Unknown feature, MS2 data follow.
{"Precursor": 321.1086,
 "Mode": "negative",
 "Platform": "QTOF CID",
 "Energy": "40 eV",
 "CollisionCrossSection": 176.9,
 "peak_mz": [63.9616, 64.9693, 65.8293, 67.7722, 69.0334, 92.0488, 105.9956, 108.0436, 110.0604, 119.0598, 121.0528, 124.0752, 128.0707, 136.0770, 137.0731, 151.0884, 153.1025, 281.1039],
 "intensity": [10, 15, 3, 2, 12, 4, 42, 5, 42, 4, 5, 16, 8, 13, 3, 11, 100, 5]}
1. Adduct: [M-H]-
2. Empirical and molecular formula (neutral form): C13H20F2N2O3S
3. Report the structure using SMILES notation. Cc1noc(C)c1CC(C)NS(=O)(=O)CC1CCC1(F)F
